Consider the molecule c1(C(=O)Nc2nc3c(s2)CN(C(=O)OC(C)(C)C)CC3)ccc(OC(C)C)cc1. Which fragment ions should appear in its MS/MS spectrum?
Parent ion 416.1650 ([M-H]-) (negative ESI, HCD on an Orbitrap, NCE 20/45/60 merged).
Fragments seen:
peakList <- data.frame(mass = c(93.034, 124.010, 150.997, 153.036, 244.030, 273.056, 287.085, 316.111, 416.163),
  relInt = c(11, 17, 52, 41, 27, 7, 45, 29, 100))
